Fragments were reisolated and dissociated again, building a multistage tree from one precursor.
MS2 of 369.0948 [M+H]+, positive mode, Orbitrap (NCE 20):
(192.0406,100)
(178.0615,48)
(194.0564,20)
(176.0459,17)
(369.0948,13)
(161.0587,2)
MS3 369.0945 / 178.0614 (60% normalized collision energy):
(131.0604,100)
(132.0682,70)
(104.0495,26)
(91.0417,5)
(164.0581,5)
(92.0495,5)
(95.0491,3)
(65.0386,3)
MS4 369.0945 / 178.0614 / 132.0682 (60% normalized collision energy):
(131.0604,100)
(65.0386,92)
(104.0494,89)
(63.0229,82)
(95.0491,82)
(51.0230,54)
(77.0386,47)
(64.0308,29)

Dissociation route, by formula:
C16H13N6O5+, minus C8H5N3O3 gives C8H8N3O2+, minus NO2 gives C8H8N2+
FORMULA: C16H12N6O5
CLASS: Organoheterocyclic compounds > Benzimidazoles
SMILES: O=[N+]([O-])c1ccc2nc(COCc3nc4ccc([N+](=O)[O-])cc4[nH]3)[nH]c2c1
